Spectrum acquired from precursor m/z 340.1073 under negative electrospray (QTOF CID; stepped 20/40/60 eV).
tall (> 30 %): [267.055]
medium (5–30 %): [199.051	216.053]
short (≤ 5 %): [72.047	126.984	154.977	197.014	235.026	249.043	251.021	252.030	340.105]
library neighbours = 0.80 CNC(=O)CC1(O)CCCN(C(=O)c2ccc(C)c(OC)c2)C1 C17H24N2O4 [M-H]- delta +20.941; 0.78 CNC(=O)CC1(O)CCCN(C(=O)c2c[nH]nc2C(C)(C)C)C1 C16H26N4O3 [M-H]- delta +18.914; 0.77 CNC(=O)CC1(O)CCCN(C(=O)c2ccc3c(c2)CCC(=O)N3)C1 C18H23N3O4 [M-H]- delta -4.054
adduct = [M-H]-
candidate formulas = C15H20ClN3O4 (+1.0 ppm), C17H11N9 (+2.4 ppm), C11H21F5NO3P (-9.8 ppm); 61 CHNOPSFCl formulas within 10 ppm
formula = C15H20ClN3O4
fragments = 267.055 C12H12ClN2O3-; 235.026 C11H8ClN2O2-; 199.051 C11H7N2O2-
smiles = CNC(=O)CC1(O)CCCN(C(=O)c2cnc(OC)c(Cl)c2)C1
name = 2-[1-(5-chloro-6-methoxypyridine-3-carbonyl)-3-hydroxypiperidin-3-yl]-N-methylacetamide
